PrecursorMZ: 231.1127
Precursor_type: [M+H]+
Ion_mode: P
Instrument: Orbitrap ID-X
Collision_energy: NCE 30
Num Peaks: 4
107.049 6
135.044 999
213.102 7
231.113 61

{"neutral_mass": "230.1055", "formula": "C13H14N2O2", "precursor_ion": "C13H15N2O2+", "smiles": "Cc1cc(C)n(Cc2cccc(C(=O)O)c2)n1"}
